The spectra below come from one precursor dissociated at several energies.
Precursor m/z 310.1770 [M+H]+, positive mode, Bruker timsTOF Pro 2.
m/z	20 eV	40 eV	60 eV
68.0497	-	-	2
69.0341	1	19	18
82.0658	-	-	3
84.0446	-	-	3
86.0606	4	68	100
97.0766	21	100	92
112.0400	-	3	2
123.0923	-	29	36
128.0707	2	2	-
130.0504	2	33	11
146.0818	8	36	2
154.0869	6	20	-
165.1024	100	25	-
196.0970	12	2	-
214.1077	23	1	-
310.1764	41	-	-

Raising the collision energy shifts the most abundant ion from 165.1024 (C9H13N2O+) to 86.0606 (C4H8NO+).
FRAGMENTS	214.1077 C10H16NO4+; 196.0970 C10H14NO3+; 165.1024 C9H13N2O+; 154.0869 C8H12NO2+; 146.0818 C6H12NO3+; 130.0504 C5H8NO3+; 123.0923 C7H11N2+; 97.0766 C5H9N2+
FORMULA	C15H23N3O4
SMILES	Cc1cc(C)n(C(C)CC(=O)N2CCOCC2CC(=O)O)n1
